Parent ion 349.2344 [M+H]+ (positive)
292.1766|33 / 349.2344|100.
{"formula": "C17H28N6O2", "precursor_ion": "C17H29N6O2+", "fragments": "292.1766 C14H22N5O2+", "smiles": "CCCC(=O)NCC(=O)Nc1c(C)nc(N2CCN(C)CC2)nc1C", "instrument": "Orbitrap ID-X", "collision_energy": "NCE 20"}
